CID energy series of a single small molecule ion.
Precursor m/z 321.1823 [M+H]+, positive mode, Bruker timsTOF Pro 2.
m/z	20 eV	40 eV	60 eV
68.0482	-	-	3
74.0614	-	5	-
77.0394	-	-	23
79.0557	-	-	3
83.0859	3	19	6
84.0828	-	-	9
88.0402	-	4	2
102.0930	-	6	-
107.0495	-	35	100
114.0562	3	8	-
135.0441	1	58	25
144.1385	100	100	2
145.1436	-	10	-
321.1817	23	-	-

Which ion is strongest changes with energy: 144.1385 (C8H18NO+) at the low end, 107.0495 (C7H7O+) at the high end.
{"formula": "C17H24N2O4", "smiles": "CC(C)CC1COCCN1C(=O)NCc1ccc(C(=O)O)cc1"}
